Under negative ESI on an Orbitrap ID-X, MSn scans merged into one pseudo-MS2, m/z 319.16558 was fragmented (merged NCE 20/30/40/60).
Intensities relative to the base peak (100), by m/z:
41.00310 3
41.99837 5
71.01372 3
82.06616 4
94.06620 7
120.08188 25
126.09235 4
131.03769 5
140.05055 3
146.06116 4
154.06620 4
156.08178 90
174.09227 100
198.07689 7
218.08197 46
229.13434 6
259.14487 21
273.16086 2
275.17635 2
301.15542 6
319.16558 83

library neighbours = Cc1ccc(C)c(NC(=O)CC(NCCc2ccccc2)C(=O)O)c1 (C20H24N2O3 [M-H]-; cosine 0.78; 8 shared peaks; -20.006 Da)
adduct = [M-H]-
candidate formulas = C12H25ClN6O2 (+0.3 ppm), C12H24F4N2O3 (+1.7 ppm), C17H24N2O4 (-2.3 ppm), C17H30ClFS (-3.8 ppm); 12 CHNOPSFCl formulas within 5 ppm
formula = C17H24N2O4
smiles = CCc1ccccc1NC(=O)CC(NCC1CCCO1)C(=O)O
